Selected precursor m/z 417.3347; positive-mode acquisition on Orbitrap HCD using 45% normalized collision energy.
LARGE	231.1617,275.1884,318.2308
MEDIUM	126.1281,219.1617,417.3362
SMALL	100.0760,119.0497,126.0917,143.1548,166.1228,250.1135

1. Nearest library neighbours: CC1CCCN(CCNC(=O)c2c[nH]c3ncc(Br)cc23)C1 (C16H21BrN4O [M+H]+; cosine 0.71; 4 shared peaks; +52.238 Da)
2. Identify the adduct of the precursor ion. [M+H]+
3. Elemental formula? C23H40N6O
4. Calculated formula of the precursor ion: C23H41N6O+
5. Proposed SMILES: c1c(NCCC)ncnc1N1CCCC(CCC(=O)NCCN2CCCCCC2)C1
6. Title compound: N-[2-(AZEPAN-1-YL)ETHYL]-3-{1-[6-(PROPYLAMINO)PYRIMIDIN-4-YL]PIPERIDIN-3-YL}PROPANAMIDE
